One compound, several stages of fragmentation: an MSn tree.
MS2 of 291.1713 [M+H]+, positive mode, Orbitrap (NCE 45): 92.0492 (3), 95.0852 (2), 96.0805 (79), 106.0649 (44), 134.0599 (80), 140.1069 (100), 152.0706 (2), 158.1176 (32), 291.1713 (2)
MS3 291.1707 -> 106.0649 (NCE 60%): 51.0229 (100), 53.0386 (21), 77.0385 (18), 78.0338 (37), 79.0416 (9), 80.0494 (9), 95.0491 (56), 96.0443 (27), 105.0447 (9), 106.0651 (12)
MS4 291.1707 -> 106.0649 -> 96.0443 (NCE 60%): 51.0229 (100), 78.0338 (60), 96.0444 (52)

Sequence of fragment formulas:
C16H23N2O3+ -(C9H15NO3)-> C7H8N+
FORMULA: C16H22N2O3
SMILES: O=C(O)CCC1CCCN(C(=O)CCc2cccnc2)C1
